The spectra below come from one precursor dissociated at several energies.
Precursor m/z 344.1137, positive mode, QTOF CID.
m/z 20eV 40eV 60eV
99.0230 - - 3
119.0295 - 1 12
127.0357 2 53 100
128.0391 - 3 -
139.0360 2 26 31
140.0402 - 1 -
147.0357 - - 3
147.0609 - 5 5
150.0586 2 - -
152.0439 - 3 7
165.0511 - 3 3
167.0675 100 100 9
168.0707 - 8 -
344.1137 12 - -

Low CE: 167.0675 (C10H9F2+) most intense. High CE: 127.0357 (C7H5F2+) most intense.
Determine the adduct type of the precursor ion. [M+H]+. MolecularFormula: C16H19F2NO3S. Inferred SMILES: CC1C(NC(=O)C2(c3ccc(F)cc3F)CCC2)CCS1(=O)=O. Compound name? 1-(2,4-difluorophenyl)-N-[(2S,3S)-2-methyl-1,1-dioxo-1lambda6-thiolan-3-yl]cyclobutane-1-carboxamide.
